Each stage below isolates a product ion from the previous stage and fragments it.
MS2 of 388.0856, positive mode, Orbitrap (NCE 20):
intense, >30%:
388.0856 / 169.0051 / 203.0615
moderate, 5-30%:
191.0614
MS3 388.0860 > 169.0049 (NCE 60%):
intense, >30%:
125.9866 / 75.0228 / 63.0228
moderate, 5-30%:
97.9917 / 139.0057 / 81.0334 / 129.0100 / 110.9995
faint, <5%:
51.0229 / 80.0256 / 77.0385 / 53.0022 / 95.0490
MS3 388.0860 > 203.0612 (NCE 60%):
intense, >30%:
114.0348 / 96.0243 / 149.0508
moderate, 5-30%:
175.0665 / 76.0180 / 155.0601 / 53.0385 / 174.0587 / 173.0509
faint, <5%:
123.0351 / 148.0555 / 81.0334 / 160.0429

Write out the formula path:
C19H16ClFN3O3+ -(C11H10FN3O)-> C8H6ClO2+
C19H16ClFN3O3+ -(C8H8ClNO2)-> C11H8FN2O+
In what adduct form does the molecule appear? [M+H]+. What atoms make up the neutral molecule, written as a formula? C19H15ClFN3O3. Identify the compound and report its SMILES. O=C(c1cc(Cl)ccc1OC)N1CCc2nc3ccc(F)cn3c(=O)c2C1.
